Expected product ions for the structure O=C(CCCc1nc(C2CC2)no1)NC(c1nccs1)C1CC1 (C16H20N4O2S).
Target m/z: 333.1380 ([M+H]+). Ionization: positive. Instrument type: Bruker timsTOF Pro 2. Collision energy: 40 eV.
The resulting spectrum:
- 138.038, int 100 C7H8NS+
- 136.022, int 44 C7H6NS+
- 123.014, int 33 C6H5NS+
- 140.034, int 6
- 98.006, int 5 C4H4NS+
- 105.057, int 4 C7H7N+
- 83.061, int 3 C4H7N2+
- 111.027, int 2
- 94.065, int 2 C6H8N+
CCS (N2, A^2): 172.3
